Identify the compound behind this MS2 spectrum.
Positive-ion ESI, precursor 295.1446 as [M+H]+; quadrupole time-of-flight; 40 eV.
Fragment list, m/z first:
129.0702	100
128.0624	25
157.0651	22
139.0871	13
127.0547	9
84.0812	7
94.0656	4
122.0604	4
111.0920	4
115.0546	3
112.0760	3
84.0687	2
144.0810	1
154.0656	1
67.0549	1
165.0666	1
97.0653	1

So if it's [M+H]+, the molecule itself is 295.1446 - 1.0073 = 294.1373 Da.
My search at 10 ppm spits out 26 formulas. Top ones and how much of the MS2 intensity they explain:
C18H18N2O2 +1.7 ppm, 99%
C15H19FN2O3 -2.2 ppm, 99%
C8H16F2N8O2 +3.0 ppm, 99%
C11H15FN8O +6.9 ppm, 99%
Result: C18H18N2O2 (+1.7 ppm, RDBE 11). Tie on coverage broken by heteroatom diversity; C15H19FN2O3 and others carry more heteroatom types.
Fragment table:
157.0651 C11H9O+, loss of C7H10N2O
139.0871 C7H11N2O+, loss of C11H8O
129.0702 C10H9+, loss of C8H10N2O2
128.0624 C10H8+, loss of C8H11N2O2
127.0547 C10H7+, loss of C8H12N2O2
122.0604 C7H8NO+, loss of C11H11NO
94.0656 C6H8N+, loss of C12H11NO2
Here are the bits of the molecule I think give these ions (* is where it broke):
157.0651 *C(=O)C1C2Cc3ccccc3C21
139.0871 *Nc1noc2c1CCCC2
129.0702 *C1C2Cc3ccccc3C12
128.0624 *C1C2Cc3ccccc3C12
The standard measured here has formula C18H18N2O2 and structure C1CCCc2onc(NC(=O)C3C4Cc5ccccc5C43)c21.
